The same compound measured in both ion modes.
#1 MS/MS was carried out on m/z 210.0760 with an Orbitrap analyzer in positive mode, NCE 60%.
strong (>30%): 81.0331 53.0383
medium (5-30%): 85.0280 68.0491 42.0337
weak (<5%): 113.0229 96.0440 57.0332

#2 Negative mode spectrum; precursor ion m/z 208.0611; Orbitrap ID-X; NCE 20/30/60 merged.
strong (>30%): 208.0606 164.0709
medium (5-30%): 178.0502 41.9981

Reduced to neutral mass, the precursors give 209.0687 from 210.0760 as [M+H]+; 209.0684 from 208.0611 as [M-H]-.
1. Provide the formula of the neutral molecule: C10H11NO4
2. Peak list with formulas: from the [M+H]+ precursor, 85.0280 C4H5O2+, 81.0331 C5H5O+, 68.0491 C4H6N+, 53.0383 C4H5+, 42.0337 C2H4N+
3. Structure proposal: O=C(O)C1CC(=O)N(Cc2ccco2)C1
